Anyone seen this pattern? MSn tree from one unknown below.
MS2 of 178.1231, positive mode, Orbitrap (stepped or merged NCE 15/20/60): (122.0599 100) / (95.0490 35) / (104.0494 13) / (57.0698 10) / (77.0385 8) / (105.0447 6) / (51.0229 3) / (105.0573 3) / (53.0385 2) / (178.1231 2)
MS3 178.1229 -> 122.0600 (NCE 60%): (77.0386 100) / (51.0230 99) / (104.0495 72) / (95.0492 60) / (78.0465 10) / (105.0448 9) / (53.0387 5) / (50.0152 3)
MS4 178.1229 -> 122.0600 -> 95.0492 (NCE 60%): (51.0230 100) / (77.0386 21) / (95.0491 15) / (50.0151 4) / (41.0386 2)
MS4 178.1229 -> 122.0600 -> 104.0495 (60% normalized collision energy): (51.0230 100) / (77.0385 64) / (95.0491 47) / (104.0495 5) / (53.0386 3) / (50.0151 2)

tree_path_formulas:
C11H16NO+ -(C4H8)-> C7H8NO+ -(CHN)-> C6H7O+
C11H16NO+ -(C4H8)-> C7H8NO+ -(H2O)-> C7H6N+
adduct: [M+H]+
formula: C11H15NO
name: n-tert-butyl-alpha-phenylnitrone
smiles: CC(C)(C)[N+]([O-])=Cc1ccccc1
